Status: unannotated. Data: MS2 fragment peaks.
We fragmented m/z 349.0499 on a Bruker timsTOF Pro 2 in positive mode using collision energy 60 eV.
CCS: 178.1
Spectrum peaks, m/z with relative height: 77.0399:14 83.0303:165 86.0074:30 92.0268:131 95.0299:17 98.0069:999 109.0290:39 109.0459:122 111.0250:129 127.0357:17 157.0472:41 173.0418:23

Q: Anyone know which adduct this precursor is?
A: [M+H]+
Q: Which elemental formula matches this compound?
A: C13H14F2N2O3S2
Q: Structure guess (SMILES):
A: CN(Cc1nccs1)S(=O)(=O)c1ccc(OCC(F)F)cc1
